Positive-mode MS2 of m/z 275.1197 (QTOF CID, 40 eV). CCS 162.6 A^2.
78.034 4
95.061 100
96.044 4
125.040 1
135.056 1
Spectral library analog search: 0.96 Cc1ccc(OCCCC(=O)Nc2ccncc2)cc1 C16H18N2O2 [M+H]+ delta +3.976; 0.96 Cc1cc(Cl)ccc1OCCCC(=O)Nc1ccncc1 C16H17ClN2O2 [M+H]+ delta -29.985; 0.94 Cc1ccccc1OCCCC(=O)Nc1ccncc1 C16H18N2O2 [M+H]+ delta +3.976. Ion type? [M+H]+. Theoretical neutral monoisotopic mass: 274.1118. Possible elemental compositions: C17H19ClO (-0.1 ppm), C15H15FN2O2 (+2.4 ppm), C14H20ClFO2 (-4.2 ppm), C10H15F5N2O (+7.2 ppm); 25 CHNOPSFCl formulas within 10 ppm. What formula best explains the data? C15H15FN2O2. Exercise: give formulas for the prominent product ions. 95.061 C5H7N2+; 78.034 C5H4N+. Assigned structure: c1cc(NC(=O)CCCOc2ccccc2F)ccn1.
